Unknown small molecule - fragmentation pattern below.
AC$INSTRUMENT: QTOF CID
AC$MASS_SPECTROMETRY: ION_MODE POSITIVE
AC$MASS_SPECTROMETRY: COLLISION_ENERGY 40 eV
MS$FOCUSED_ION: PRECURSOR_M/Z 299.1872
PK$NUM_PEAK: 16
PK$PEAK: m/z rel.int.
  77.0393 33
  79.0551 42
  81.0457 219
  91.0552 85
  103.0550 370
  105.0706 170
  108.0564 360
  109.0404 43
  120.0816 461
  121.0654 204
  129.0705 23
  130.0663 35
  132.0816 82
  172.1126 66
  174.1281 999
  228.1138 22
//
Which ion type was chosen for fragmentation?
[M+H]+
Which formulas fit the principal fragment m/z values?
174.1281 C12H16N+; 120.0816 C8H10N+; 103.0550 C8H7+
Assigned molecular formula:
C17H22N4O
Groups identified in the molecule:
amide, tertiary amine, benzene ring, pyrrolidine, pyrazole
Structure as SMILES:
O=C(Cc1ccn[nH]1)NC(CN1CCCC1)c1ccccc1
